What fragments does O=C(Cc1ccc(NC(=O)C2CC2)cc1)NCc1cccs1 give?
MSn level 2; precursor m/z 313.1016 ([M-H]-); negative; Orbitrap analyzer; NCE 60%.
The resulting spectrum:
41.9980 | 100 "CNO-"
70.0291 | 18 "C3H4NO-"
82.9954 | 59 "C4H3S-"
112.0219 | 30 "C5H6NS-"
132.0447 | 18 "C8H6NO-"
163.0628 | 22 "C9H9NO2-"
173.0835 | 82 "C11H11NO-"
174.0913 | 26 "C11H12NO-"
